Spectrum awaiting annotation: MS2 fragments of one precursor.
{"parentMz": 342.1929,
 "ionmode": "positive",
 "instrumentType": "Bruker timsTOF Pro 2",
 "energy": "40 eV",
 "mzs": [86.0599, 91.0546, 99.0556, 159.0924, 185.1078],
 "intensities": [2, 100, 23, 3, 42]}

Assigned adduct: [M+H]+. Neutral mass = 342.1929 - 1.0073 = 341.1856 Da.
10 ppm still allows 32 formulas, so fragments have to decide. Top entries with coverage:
C18H23N5O2 +1.3 ppm, 100%
C15H24FN5O3 -2.0 ppm, 76%
C13H24ClN9 +3.8 ppm, 76%
C16H22F3N5 +8.5 ppm, 100%
C13H21F2N9 -9.3 ppm, 100%
C18H23N5O2 or C16H22F3N5? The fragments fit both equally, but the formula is C18H23N5O2 (+1.3 ppm, RDBE 10).
MS2 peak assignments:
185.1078 C12H13N2+, loss of C6H11N3O2
159.0924 C10H11N2+, loss of C8H13N3O2
99.0556 C4H7N2O+, loss of C14H17N3O
91.0546 C7H7+, loss of C11H17N5O2; benzyl/tropylium
Fragment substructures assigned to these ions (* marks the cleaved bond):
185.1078 *C(C)c1cnn(Cc2ccccc2)c1
159.0924 *c1cnn(Cc2ccccc2)c1
91.0546 *Cc1ccccc1
Solution: N-[1-(1-benzyl-1H-pyrazol-4-yl)ethyl]-5-oxo-1,4-diazepane-1-carboxamide (C18H23N5O2), SMILES CC(NC(=O)N1CCNC(=O)CC1)c1cnn(Cc2ccccc2)c1.
The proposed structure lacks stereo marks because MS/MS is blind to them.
